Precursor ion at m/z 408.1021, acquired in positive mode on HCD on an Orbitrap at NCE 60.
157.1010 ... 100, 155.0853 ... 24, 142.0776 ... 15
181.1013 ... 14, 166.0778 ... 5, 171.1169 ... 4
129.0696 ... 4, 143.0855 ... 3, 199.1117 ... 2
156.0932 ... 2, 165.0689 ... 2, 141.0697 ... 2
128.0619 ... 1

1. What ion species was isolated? [M+H]+
2. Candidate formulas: C29H13NO2 (+0.5 ppm), C12H19FN7O4PS (+1.8 ppm), C20H22ClNO4S (-2.4 ppm); 98 CHNOPSFCl formulas within 5 ppm
3. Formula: C20H22ClNO4S
4. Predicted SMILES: Cc1ccc2c(c1CCC(=O)O)CCC(NS(=O)(=O)c1ccc(Cl)cc1)C2
5. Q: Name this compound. terutroban
